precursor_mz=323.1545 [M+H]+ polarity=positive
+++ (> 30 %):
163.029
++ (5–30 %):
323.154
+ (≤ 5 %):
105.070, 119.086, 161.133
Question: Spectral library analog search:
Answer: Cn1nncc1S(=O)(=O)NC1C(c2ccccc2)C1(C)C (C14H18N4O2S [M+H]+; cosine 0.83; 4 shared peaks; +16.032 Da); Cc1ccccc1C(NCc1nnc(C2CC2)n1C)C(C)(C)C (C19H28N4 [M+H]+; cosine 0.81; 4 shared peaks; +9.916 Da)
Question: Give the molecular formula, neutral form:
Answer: C15H22N4O2S
Question: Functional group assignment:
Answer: sulfonamide, benzene ring
Question: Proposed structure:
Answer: Cc1ccccc1C(NS(=O)(=O)c1cnnn1C)C(C)(C)C
Question: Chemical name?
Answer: N-[2,2-dimethyl-1-(2-methylphenyl)propyl]-1-methyl-1H-1,2,3-triazole-5-sulfonamide
Question: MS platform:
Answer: Bruker timsTOF Pro 2
Question: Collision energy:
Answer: 20 eV
Question: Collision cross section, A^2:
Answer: 172.1
